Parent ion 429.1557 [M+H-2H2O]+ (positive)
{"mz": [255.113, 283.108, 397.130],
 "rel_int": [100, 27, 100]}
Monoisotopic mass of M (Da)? 464.1696
Which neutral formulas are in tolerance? C24H24N4O6 (-0.1 ppm), C18H34F2O7S2 (-4.0 ppm), C17H35ClFN2O5PS (+4.0 ppm); 132 CHNOPSFCl formulas within 5 ppm
State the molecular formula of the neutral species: C24H24N4O6
What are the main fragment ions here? 397.130 C23H17N4O3+, 283.108 C16H15N2O3+, 255.113 C15H15N2O2+
To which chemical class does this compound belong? Carboxylic acids and derivatives / Amino acids, peptides, and analogues
Name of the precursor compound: Tryptoquivaline R
Tentative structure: c1nc2ccccc2c(=O)n1C(CC1(O)c2ccccc2N2C(=O)C(C)(C)N(O)C21)C(=O)OC
MS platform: Orbitrap ID-X
Collision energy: NCE 20
